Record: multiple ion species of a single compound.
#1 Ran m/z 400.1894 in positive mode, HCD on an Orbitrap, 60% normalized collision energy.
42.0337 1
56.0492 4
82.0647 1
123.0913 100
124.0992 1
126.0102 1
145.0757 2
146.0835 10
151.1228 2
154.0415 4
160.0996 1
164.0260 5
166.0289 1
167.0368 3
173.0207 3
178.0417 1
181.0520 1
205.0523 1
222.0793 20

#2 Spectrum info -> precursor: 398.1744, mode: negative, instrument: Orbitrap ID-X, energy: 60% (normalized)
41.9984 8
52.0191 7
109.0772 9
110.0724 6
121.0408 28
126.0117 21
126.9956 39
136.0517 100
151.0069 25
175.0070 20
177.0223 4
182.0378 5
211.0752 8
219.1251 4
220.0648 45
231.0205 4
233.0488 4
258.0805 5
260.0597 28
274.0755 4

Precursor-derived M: 399.1821 from 400.1894 as [M+H]+; 399.1817 from 398.1744 as [M-H]-.
- What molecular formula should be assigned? C21H26ClN5O
- Which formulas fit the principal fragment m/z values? from the [M+H]+ precursor, 222.0793 C11H13ClN3+; 146.0835 C9H10N2+; 123.0913 C7H11N2+; 56.0492 C3H6N+
- Write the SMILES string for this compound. Cc1nn(-c2ccc(Cl)cc2)c(NC(=O)C(C)Cc2c(C)nn(C)c2C)c1C
